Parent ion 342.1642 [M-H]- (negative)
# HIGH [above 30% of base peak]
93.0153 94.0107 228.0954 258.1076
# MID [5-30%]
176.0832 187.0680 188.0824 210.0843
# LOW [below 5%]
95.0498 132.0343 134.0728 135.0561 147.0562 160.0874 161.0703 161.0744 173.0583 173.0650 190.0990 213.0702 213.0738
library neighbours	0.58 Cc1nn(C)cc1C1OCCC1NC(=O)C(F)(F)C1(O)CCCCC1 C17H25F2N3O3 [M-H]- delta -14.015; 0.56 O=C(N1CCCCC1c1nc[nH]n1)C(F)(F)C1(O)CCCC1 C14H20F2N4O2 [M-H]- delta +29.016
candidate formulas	C16H23F2N3O3 (+2.1 ppm), C16H26ClF4N (+7.2 ppm), C13H27F2N3O3S (-7.7 ppm), C21H23F2NO (-9.6 ppm), C15H31ClFNO2S (-9.7 ppm); 44 CHNOPSFCl formulas within 10 ppm
formula	C16H23F2N3O3
fragments	258.1076 C11H14F2N3O2-, 228.0954 C10H12F2N3O-, 210.0843 C10H10F2N3-, 188.0824 C10H10N3O-, 176.0832 C9H10N3O-, 95.0498 C6H7O-, 94.0107 C2H2F2NO-, 93.0153 C3H3F2O-
smiles	Cc1c(C2OCCC2NC(=O)C(F)(F)C2(O)CCCC2)cnn1C
instrument	Bruker timsTOF Pro 2
collision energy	40 eV
ccs	180.1
